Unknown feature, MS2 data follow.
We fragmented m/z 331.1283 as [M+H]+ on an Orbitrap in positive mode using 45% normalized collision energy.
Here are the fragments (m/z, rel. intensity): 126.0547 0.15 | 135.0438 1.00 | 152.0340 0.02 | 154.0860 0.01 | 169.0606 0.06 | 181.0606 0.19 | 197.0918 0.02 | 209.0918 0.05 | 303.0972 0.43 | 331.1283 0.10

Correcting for [M+H]+, the parent compound comes out at 331.1283 - 1.0073 = 330.1210 Da.
Within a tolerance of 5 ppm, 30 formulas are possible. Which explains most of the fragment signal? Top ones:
C12H19ClN6O3 +0.9 ppm, 78%
C15H20F2N2O2S -1.0 ppm, 100%
C17H18N2O5 -1.7 ppm, 100%
C16H24FO2PS -2.6 ppm, 91%
C10H18N8O3S -3.7 ppm, 100%
Coverage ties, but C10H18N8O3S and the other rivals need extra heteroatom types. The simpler C17H18N2O5 is right (-1.7 ppm; RDBE 10).
Here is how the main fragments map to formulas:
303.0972 C15H15N2O5+, loss of ethylene (C2H4)
209.0918 C10H13N2O3+, loss of C7H6O2
181.0606 C8H9N2O3+, loss of C9H10O2
169.0606 C7H9N2O3+, loss of C10H10O2
135.0438 C8H7O2+, loss of C9H12N2O3; methylenedioxybenzyl or methoxybenzoyl
126.0547 C6H8NO2+, loss of C11H11NO3
Bond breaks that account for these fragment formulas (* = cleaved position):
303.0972 *Oc1cn(C)c(C(=O)NCc2ccc3c(c2)OCO3)cc1=O
209.0918 *CNC(=O)c1cc(=O)c(OCC)cn1C
169.0606 *NC(=O)c1cc(=O)c(O*)cn1C
135.0438 *Cc1ccc2c(c1)OCO2
In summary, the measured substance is CCOc1cn(C)c(C(=O)NCc2ccc3c(c2)OCO3)cc1=O, of composition C17H18N2O5.
